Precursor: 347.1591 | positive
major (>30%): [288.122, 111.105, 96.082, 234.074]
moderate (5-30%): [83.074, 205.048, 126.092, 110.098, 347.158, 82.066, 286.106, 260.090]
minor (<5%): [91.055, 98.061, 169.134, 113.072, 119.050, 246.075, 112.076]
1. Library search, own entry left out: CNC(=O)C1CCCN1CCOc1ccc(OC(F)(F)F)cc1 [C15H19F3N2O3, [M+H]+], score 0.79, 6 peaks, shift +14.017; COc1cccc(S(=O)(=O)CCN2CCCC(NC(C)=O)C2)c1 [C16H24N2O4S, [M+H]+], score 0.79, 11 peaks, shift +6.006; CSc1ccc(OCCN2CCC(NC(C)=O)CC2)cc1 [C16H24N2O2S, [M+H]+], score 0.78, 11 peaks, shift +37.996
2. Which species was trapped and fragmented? [M+H]+
3. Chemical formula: C16H21F3N2O3
4. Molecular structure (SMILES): C1(NC(C)=O)CCN(CCOc2ccc(OC(F)(F)F)cc2)CC1
5. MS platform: Bruker timsTOF Pro 2
6. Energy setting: 40 eV
